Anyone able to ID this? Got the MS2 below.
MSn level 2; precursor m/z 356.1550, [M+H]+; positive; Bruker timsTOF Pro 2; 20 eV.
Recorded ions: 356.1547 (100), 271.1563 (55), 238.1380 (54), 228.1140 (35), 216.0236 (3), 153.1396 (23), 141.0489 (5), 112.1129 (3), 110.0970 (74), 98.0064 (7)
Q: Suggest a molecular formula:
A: C18H21N5OS
Q: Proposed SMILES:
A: CN(Cc1nccs1)C1CC12CCN(C(=O)c1cc(C#N)c[nH]1)CC2
